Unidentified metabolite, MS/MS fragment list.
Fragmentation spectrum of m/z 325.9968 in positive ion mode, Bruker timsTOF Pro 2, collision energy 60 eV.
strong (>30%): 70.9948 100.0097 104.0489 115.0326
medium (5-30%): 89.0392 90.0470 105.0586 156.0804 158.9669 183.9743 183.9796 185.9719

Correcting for [M+H]+, the parent compound comes out at 325.9968 - 1.0073 = 324.9895 Da.
Elemental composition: C12H12BrN3OS, +3.3 ppm, RDBE 8.
Product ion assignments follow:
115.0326 C4H7N2S+, loss of C8H6BrNO
105.0586 C7H7N+, loss of C5H6BrN2OS
104.0489 C7H6N+, loss of C5H7BrN2OS
100.0097 C3H4N2S+, loss of C9H9BrNO
90.0470 C7H6+, loss of C5H7BrN3OS
Bond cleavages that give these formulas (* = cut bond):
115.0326 *c1snnc1CC
105.0586 *Nc1ccc(*)c(C)c1
104.0489 *Nc1ccc(*)c(C)c1
100.0097 *Cc1nnsc1*
Name: N-(4-bromo-3-methylphenyl)-4-ethyl-1,2,3-thiadiazole-5-carboxamide; Formula: C12H12BrN3OS; SMILES: CCc1nnsc1C(=O)Nc1ccc(Br)c(C)c1
